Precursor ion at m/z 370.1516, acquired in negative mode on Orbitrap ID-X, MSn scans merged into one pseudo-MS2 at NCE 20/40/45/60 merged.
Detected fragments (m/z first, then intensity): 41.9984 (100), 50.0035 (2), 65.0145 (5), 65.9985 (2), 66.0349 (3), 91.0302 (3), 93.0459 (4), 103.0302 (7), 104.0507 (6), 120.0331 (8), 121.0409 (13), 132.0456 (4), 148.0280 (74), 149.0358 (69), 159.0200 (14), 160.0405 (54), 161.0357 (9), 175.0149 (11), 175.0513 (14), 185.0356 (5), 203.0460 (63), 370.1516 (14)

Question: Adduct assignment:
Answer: [M-H]-
Question: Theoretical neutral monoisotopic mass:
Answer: 371.1594
Question: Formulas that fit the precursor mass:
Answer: C10H25N7O6S (+0.5 ppm), C16H29ClF2NO2P (-1.0 ppm), C18H21N5O4 (-1.3 ppm), C17H29Cl2F2NO (-1.5 ppm), C11H27ClN7O3P (-3.4 ppm); 34 CHNOPSFCl formulas within 5 ppm
Question: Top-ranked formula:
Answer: C18H21N5O4
Question: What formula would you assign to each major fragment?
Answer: 149.0358 C7H5N2O2-; 148.0280 C7H4N2O2-; 41.9984 CNO-
Question: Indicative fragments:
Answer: 41.9984 = cyanate
Question: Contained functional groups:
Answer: lactam; urea; benzene ring; piperidine
Question: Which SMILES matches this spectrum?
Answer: Cc1noc(C2CCN(C(=O)Nc3ccc4c(c3)NC(=O)C(C)O4)CC2)n1
